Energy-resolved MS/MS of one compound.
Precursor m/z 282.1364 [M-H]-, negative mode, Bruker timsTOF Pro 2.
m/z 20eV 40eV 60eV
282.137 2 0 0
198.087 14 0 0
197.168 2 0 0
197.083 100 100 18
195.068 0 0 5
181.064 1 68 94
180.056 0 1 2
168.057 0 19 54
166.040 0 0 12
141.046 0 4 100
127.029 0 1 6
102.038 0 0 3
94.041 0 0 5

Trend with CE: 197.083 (C11H9N4-) dominant early, 141.046 (C9H5N2-) dominant late.
fragments	197.083 C11H9N4-; 168.057 C10H6N3-; 166.040 C10H4N3-; 141.046 C9H5N2-
formula	C15H17N5O
smiles	CC(C)NC(=O)NCc1nc(-c2cccc(C#N)c2)c[nH]1
name	1-{[4-(3-cyanophenyl)-1H-imidazol-2-yl]methyl}-3-(propan-2-yl)urea
